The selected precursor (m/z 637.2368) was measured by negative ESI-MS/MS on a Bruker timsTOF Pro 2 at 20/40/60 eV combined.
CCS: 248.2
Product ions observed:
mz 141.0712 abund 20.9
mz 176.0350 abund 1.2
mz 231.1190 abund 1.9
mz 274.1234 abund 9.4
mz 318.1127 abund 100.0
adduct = [2M-H]-
formula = C20H17NO3
fragments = 318.1127 C20H16NO3-; 274.1234 C19H16NO-; 141.0712 C11H9-
rdbe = 13
smiles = O=C(Cc1cccc2ccccc12)NCc1ccc(C(=O)O)cc1
